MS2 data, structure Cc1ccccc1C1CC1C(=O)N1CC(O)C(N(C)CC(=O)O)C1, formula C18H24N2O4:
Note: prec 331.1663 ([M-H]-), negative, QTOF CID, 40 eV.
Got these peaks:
#Ion m/z	I(rel)
105.072	14
111.034	4
115.055	5
129.070	6
131.087	30
141.072	7
157.066	40
159.083	6
160.079	6
175.073	4
188.107	5
216.104	100
